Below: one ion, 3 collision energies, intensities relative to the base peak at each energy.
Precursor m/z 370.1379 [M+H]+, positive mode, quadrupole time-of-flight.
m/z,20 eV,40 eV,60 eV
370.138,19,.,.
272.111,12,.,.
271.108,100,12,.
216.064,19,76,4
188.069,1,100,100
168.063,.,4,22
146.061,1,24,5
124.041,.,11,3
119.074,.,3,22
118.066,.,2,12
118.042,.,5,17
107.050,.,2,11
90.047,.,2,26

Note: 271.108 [C15H15N2O3+] is the top peak at low CE, replaced by 188.069 [C9H9F3N+] once the energy is high.
formula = C17H18F3N3O3
smiles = Cc1noc(C)c1C(=O)N(C)Cc1ccc(C(=O)NCC(F)(F)F)cc1
name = N,3,5-trimethyl-N-({4-[(2,2,2-trifluoroethyl)carbamoyl]phenyl}methyl)-1,2-oxazole-4-carboxamide
